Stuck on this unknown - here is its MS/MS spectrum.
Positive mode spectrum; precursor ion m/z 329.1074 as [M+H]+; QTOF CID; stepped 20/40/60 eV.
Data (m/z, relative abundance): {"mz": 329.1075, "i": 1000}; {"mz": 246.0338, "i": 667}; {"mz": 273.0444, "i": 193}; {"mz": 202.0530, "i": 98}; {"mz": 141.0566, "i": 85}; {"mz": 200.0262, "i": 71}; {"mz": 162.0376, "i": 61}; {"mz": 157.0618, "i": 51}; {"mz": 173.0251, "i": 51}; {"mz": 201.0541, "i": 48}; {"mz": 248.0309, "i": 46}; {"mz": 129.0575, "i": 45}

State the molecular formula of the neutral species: C16H16N4O2S
Output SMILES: CCC(C)n1ncc2c(C(=O)O)cc(C=Cc3cncs3)nc21
Title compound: 1-(butan-2-yl)-6-[2-(1,3-thiazol-5-yl)ethenyl]-1H-pyrazolo[3,4-b]pyridine-4-carboxylic acid
